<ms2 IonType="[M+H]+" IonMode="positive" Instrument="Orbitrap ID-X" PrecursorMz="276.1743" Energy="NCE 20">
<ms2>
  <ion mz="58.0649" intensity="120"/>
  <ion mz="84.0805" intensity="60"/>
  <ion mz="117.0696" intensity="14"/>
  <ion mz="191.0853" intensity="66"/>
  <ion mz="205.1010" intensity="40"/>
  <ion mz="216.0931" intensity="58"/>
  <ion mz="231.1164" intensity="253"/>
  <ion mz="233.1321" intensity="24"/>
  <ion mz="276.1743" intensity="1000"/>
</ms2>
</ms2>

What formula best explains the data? C20H21N. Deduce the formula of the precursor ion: C20H22N+. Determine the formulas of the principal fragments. 231.1164 C18H15+; 216.0931 C17H12+; 205.1010 C16H13+; 191.0853 C15H11+; 84.0805 C5H10N+; 58.0649 C3H8N+. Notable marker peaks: 58.0649 = dimethyliminium. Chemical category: Benzenoids > Dibenzocycloheptenes. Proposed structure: C(CC=C1c2ccccc2C=Cc2ccccc21)N(C)C. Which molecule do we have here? cyclobenzaprine.
